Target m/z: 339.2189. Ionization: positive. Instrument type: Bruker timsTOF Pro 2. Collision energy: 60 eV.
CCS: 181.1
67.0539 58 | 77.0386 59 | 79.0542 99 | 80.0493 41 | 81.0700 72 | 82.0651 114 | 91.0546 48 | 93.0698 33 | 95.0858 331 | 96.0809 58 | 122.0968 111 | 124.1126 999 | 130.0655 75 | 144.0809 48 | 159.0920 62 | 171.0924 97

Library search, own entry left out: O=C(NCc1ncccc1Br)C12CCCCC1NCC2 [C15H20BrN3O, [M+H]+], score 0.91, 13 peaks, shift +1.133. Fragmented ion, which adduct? [M+H]+. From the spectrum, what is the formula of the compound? C20H26N4O. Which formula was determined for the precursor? C20H27N4O+. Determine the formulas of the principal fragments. 124.1126 C8H14N+; 122.0968 C8H12N+; 95.0858 C7H11+; 82.0651 C5H8N+; 79.0542 C6H7+. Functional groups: amide; secondary amine; benzene ring; pyrrolidine; pyrazole. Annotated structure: O=C(NCCc1ccnn1-c1ccccc1)C12CCCCC1NCC2.
